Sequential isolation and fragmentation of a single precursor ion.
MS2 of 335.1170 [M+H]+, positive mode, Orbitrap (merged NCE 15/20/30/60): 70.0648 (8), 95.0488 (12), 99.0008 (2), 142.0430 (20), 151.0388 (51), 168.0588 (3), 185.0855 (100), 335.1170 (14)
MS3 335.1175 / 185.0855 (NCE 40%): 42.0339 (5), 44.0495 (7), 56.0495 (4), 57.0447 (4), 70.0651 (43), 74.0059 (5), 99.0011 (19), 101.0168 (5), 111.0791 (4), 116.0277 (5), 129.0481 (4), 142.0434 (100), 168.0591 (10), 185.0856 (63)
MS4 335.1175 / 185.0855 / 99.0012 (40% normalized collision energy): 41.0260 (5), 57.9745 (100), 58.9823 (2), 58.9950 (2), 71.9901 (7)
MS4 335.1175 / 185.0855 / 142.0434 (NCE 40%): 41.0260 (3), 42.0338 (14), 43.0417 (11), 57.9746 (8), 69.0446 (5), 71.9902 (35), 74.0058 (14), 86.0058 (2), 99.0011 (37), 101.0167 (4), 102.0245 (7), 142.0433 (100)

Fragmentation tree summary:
C15H19N4O3S+, minus C8H6O3 gives C7H13N4S+, minus C4H10N2 gives C3H3N2S+
C15H19N4O3S+, minus C8H6O3 gives C7H13N4S+, minus C2H5N gives C5H8N3S+
{"formula": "C15H18N4O3S", "smiles": "COc1ccc(C(=O)N2CCN(c3nnc(C)s3)CC2)c(O)c1"}
